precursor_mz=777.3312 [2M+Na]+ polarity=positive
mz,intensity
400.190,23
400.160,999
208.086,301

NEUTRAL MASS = 377.1715
FORMULA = C20H22F3N3O
SMILES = CN(C(=O)CC1CCC(C(F)(F)F)CC1)c1ccc(-c2ccccc2)nn1
INSTRUMENT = Bruker timsTOF Pro 2
COLLISION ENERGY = 60 eV
CCS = 273.8
